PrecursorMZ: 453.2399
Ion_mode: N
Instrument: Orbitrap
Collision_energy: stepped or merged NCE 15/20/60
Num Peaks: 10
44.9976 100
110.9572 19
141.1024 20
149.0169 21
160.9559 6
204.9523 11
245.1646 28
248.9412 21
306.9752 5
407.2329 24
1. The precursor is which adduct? [M+HCOO]-
2. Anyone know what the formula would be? C25H32N2O3
3. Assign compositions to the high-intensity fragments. 407.2329 C25H31N2O3-
4. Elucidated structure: C1CCC(C)(C(=O)NCc2ccccc2C)CN1C(=O)CCc1ccc(OC)cc1
5. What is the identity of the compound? 1-[3-(4-METHOXYPHENYL)PROPANOYL]-3-METHYL-N-[(2-METHYLPHENYL)METHYL]PIPERIDINE-3-CARBOXAMIDE
